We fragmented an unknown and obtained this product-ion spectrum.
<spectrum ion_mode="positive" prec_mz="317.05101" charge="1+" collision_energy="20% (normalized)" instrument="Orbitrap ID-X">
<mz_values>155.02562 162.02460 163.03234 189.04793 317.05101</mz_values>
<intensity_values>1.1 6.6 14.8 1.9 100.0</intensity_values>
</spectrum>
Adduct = [M+H]+
Formula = C16H13ClN2OS
Name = 4-{[2-(4-chlorophenoxy)ethyl]sulfanyl}quinazoline
Smiles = Clc1ccc(OCCSc2ncnc3ccccc23)cc1
